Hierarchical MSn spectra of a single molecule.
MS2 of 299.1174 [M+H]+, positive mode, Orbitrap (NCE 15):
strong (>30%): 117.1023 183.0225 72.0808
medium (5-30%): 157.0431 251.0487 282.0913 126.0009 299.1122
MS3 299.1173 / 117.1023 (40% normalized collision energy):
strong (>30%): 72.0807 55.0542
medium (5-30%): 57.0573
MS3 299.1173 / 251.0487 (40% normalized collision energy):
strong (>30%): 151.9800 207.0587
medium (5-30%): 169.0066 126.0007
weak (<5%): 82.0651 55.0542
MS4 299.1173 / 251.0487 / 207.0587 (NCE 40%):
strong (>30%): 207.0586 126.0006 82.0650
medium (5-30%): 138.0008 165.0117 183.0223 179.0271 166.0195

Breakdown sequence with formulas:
C12H19N4O3S+, minus C7H6N2O2S gives C5H13N2O+
C12H19N4O3S+, minus CH8N2 gives C11H11N2O3S+, minus CO2 gives C10H11N2OS+
Neutral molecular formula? C12H18N4O3S. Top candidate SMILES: N(C(=O)NC(C(N)=O)C(C)C)c1sccc1C(=O)NC.
